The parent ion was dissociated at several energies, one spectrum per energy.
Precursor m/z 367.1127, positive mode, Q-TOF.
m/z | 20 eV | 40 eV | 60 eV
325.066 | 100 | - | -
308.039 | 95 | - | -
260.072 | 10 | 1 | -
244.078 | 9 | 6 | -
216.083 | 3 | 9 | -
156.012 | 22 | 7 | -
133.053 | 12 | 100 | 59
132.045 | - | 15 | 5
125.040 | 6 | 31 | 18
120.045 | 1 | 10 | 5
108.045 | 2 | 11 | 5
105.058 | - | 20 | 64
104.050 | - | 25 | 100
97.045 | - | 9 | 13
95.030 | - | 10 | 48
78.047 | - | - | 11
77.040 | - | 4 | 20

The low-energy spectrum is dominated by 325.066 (C14H14FN2O4S+), the high-energy spectrum by 104.050 (C7H6N+).
1. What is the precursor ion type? [M+H]+
2. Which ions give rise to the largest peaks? 325.066 C14H14FN2O4S+, 308.039 C14H11FNO4S+, 133.053 C8H7NO+, 125.040 C7H6FO+, 104.050 C7H6N+, 97.045 C6H6F+, 95.030 C6H4F+, 78.047 C6H6+
3. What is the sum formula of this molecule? C17H19FN2O4S
4. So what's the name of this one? 2-(3-fluorophenoxy)-N-{4-[(propan-2-yl)sulfamoyl]phenyl}acetamide
5. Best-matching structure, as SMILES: CC(C)NS(=O)(=O)c1ccc(NC(=O)COc2cccc(F)c2)cc1
